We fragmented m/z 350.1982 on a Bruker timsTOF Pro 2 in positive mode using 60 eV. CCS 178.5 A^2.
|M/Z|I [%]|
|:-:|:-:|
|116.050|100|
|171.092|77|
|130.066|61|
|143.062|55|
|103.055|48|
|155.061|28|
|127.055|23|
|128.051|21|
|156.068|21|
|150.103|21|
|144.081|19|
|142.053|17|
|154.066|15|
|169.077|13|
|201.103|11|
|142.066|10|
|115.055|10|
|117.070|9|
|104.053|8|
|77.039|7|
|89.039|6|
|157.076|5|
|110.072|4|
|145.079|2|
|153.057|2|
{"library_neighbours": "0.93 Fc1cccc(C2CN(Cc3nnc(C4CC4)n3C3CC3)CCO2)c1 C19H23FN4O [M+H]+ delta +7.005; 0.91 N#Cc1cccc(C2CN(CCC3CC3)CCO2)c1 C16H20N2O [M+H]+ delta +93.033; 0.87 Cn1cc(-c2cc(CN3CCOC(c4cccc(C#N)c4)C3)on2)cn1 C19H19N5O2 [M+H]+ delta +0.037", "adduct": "[M+H]+", "neutral_mass": "349.1903", "formula": "C20H23N5O", "fragments": "171.092 C11H11N2+, 155.061 C10H7N2+, 143.062 C9H7N2+, 130.066 C9H8N+, 128.051 C9H6N+, 127.055 C10H7+, 116.050 C8H6N+, 103.055 C8H7+", "smiles": "N#Cc1cccc(C2CN(Cc3nnc(C4CC4)n3C3CC3)CCO2)c1"}
